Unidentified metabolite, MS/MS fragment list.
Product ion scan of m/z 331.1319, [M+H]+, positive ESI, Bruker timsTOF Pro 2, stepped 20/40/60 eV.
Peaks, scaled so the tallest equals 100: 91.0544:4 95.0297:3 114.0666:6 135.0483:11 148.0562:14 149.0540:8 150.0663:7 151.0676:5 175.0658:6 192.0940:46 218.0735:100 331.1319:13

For [M+H]+ the neutral molecule weighs 331.1319 - 1.0073 = 330.1246.
Accurate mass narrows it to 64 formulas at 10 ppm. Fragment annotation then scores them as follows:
C14H22N2O5S -1.0 ppm, 84%
C9H23ClN6O3S +1.6 ppm, 88%
C15H15FN6O2 +1.7 ppm, 94%
C10H16ClFN10 +4.3 ppm, 92%
The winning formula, C15H15FN6O2, shows a +1.7 ppm deviation and RDBE 11.
Subformula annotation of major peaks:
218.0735 C11H9FN3O+, loss of C4H7N3O
192.0940 C10H11FN3+, loss of C5H5N3O2
175.0658 C10H8FN2+, loss of C5H8N4O2
114.0666 C4H8N3O+, loss of C11H8FN3O
Substructure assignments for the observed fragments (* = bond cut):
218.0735 *C(=O)Nc1cc(C)n(-c2cccc(F)c2)n1
192.0940 *Nc1cc(C)n(-c2cccc(F)c2)n1
175.0658 *c1cc(C)n(-c2cccc(F)c2)n1
114.0666 *NCc1noc(C)n1
Our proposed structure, c1ccc(F)cc1-n1nc(NC(=O)NCc2noc(C)n2)cc1C, matches the formula C15H15FN6O2.
